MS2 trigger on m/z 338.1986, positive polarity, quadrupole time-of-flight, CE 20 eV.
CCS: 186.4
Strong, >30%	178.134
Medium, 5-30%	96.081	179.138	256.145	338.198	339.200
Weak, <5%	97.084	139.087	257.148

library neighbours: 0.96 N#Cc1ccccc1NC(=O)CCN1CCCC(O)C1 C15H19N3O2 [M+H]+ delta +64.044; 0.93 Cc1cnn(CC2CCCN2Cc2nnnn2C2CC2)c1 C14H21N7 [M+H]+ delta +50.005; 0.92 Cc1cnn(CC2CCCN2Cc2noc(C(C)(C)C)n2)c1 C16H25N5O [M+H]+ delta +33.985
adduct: [M+H]+
formula: C19H23N5O
fragments: 256.145 C15H18N3O+, 178.134 C10H16N3+, 96.081 C6H10N+
smiles: Cc1ccc(-c2nnc(CN3CCCC3Cn3cc(C)cn3)o2)cc1
